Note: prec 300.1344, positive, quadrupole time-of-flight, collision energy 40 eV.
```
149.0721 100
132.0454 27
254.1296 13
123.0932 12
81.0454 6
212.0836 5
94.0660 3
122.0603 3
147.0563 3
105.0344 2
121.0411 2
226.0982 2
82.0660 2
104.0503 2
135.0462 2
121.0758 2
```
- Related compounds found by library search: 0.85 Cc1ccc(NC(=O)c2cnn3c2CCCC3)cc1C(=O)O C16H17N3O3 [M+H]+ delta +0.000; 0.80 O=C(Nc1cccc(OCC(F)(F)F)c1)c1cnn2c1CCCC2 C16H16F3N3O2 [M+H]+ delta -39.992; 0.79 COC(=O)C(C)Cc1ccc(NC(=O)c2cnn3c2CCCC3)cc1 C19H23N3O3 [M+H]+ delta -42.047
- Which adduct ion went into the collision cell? [M+H]+
- Formula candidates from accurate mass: C16H17N3O3 (+0.4 ppm), C9H23ClN5O2P (-2.2 ppm), C13H24ClF2NS (-5.0 ppm); 31 CHNOPSFCl formulas within 10 ppm
- What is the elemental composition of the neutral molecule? C16H17N3O3
- What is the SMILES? c1cc(CC(=O)O)cc(NC(=O)c2cnn3c2CCCC3)c1
